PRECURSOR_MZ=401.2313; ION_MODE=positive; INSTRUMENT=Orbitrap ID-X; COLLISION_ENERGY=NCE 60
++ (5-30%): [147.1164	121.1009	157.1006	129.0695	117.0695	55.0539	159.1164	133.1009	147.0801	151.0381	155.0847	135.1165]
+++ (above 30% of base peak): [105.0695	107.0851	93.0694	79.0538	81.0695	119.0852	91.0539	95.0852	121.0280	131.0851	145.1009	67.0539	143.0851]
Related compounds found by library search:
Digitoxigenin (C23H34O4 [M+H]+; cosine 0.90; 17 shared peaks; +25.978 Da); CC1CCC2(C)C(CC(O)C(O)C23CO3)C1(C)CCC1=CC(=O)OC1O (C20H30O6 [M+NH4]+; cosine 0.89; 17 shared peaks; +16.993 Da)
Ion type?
[M+H]+
What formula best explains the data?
C24H32O5
Natural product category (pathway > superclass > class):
Terpenoids / Steroids / Bufadienolides
Contained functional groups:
alcohol; epoxide; steroid-type tetracycle
Propose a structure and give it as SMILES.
c1cc(=O)occ1C1C(O)C2OC23C2CCC4CC(O)CCC4(C)C2CCC13C
Annotated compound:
Desacetylcinobufagin
It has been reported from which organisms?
Bufo bufo, Bufo gargarizans
